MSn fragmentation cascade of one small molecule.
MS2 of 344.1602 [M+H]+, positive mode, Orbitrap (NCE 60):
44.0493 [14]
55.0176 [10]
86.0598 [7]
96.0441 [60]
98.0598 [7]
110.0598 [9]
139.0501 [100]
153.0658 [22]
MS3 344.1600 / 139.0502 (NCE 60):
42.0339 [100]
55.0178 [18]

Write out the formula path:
C18H22N3O4+, minus C12H15NO2 gives C6H7N2O2+
Formula	C18H21N3O4
Smiles	Cc1[nH]c(=O)[nH]c(=O)c1CCC(=O)N1CCOCC1c1ccccc1
